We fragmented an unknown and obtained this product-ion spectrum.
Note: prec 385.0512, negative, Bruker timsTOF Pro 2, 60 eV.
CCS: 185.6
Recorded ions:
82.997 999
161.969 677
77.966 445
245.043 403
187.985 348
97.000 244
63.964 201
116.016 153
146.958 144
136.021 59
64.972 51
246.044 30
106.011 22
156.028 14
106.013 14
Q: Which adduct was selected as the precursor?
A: [M-H]-
Q: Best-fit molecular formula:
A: C13H17F3N2O4S2
Q: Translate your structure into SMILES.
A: O=C(COCC(F)(F)F)N1CCC(NS(=O)(=O)c2cccs2)CC1
